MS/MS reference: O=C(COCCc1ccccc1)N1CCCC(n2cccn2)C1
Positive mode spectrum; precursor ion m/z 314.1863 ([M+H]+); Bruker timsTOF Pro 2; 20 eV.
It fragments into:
      Mass    rel_int
    84.081       0.09
    98.097       0.04
   105.070       0.90
   142.087       0.16
   192.114       0.12
   210.124       0.05
   218.155       0.08
   246.150       0.25
   314.187       1.00
CCS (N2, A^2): 169.4
